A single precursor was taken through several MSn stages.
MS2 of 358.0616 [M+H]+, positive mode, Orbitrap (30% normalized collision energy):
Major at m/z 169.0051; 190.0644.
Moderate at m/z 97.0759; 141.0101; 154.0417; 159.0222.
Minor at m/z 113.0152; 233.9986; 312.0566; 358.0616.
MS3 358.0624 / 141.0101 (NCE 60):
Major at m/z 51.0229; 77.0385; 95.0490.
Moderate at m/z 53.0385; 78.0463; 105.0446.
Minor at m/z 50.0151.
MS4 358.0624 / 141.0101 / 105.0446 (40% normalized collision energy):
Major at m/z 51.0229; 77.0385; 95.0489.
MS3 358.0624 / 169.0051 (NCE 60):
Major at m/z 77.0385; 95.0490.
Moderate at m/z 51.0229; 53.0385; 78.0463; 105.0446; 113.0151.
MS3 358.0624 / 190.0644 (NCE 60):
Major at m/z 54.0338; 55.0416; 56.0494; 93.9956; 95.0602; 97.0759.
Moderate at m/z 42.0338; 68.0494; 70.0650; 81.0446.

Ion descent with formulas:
C14H17ClN3O4S+, minus C7H11N3O3S gives C7H6ClO+
C14H17ClN3O4S+, minus C6H11N3O2S gives C8H6ClO2+
C14H17ClN3O4S+, minus C8H5ClO2 gives C6H12N3O2S+
- Determine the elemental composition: C14H16ClN3O4S
- SMILES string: Cc1cnn(C)c1S(=O)(=O)N(C)C(C(=O)O)c1ccccc1Cl
